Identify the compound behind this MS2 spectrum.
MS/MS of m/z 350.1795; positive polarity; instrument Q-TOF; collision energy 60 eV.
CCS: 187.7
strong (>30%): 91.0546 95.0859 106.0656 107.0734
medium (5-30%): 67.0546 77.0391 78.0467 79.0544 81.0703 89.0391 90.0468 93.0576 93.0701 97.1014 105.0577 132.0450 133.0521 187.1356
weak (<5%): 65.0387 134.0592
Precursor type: [M+H]+
Exact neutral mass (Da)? 349.1712
Give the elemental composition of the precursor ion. C19H28NO3S+
Main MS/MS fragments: 107.0734 C7H9N+; 106.0656 C7H8N+; 95.0859 C7H11+
m/z 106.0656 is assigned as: C7H8N+
Identify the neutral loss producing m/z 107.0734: C12H19O3S
Structurally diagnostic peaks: 91.0546 = benzyl/tropylium, 77.0391 = phenyl
Suggest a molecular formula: C19H27NO3S
RDBE: 7
Which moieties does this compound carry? amide; benzene ring
2D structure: CC(C)(C)S(=O)(=O)Cc1cccc(NC(=O)CC2=CCCCC2)c1
